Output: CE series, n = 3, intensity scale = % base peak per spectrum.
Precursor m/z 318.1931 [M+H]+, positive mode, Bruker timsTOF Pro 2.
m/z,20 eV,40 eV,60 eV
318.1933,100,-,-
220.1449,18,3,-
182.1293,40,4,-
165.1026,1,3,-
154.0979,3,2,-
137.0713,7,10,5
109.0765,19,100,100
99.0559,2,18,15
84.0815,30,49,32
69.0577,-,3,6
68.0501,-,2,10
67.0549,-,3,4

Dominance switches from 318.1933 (C16H24N5O2+) to 109.0765 (C6H9N2+) across the collision energy range.
1. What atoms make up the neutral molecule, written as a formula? C16H23N5O2
2. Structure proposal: Cc1n[nH]c(C)c1CC(=O)NC1CCCC1Oc1cnn(C)c1
